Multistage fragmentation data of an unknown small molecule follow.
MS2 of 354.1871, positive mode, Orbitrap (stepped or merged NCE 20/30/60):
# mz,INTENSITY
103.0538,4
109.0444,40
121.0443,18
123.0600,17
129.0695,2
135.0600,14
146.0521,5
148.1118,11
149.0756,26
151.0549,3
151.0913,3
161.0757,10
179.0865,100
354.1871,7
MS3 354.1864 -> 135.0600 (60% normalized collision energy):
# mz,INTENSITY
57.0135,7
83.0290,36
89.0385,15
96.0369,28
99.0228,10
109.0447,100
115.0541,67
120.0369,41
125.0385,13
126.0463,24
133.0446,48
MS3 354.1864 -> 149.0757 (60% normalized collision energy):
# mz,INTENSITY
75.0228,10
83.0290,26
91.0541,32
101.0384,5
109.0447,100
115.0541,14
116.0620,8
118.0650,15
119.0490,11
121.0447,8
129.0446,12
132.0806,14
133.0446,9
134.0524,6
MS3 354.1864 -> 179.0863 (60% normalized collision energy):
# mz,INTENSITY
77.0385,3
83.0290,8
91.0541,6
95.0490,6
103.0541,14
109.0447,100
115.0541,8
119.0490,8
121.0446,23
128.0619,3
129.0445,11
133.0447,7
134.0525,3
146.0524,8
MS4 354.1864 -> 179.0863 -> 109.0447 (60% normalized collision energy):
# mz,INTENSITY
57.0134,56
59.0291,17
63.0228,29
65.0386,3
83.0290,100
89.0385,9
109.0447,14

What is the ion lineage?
C22H25FNO2+ -(C13H17NO2)-> C9H8F+
C22H25FNO2+ -(C12H15NO2)-> C10H10F+
C22H25FNO2+ -(C11H13NO)-> C11H12FO+ -(C4H6O)-> C7H6F+
ADDUCT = [M+H-H2O]+
FORMULA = C22H26FNO3
SMILES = O1CCC(C(=O)NCC(O)c2cc(C)cc(C)c2)(c2ccc(F)cc2)CC1
